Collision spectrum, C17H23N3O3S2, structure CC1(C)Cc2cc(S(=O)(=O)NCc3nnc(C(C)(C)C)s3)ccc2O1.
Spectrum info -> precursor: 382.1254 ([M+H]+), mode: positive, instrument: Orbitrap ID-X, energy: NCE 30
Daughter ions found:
+ ≤ 5 %: 170.075 [C7H12N3S+]	172.090 [C7H14N3S+]
++ 5–30 %: 147.081 [C10H11O+]	163.075	175.087	382.126 [C17H24N3O3S2+]
+++ > 30 %: 211.043 [C10H11O3S+]
